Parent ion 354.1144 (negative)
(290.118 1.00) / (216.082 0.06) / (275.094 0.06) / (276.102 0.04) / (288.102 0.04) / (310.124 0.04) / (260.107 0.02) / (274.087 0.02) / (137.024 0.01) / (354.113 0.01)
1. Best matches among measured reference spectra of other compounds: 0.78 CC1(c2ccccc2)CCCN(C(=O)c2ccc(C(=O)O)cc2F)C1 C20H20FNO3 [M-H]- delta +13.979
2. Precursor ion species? [M-H]-
3. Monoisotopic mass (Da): 355.1220
4. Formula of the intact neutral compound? C20H18FNO4
5. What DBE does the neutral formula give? 12
6. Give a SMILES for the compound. c1c(OC)cccc1-c1ccc(NC(=O)C2=C(C(=O)O)CCC2)c(F)c1
7. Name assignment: Vidofludimus
8. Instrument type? Orbitrap ID-X
9. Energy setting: NCE 30
